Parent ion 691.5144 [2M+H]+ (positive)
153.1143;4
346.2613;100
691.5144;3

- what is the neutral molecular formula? C19H31N5O
- Degrees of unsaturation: 7
- Identify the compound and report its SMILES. Cn1cnnc1C1CCCN1C(=O)NC1CCC2(CCCCC2)CC1
- Instrument: Bruker timsTOF Pro 2
- CE: 20 eV
- Collision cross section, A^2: 272.2
